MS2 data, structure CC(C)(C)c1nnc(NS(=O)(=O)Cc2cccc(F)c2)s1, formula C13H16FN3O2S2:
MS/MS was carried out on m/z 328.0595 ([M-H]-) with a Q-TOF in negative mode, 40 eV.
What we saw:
{"peak_mz": [72.987,95.032,97.982,103.969,109.046,112.022,139.021,149.051,155.053,170.992,213.014], "abundance": [2,6,2,50,6,5,2,5,100,2,78], "ann": ["","C6H4F-","C2N3S-","","C7H6F-","C5H6NS-","","","","C7H4FO2S-",""]}
